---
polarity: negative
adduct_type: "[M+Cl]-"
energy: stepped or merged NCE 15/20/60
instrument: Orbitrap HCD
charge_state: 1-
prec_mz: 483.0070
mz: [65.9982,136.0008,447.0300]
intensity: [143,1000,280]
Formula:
C17H15F3N2O5S2
What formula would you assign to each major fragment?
447.0300 C17H14F3N2O5S2-; 65.9982 C3NO-
Identify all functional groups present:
methoxy; aniline nitrogen; sulfonamide; benzene ring; thiophene; trifluoromethyl
SMILES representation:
COc1ccc(NS(=O)(=O)c2cc(-c3cc(C(F)(F)F)on3)sc2C)cc1OC
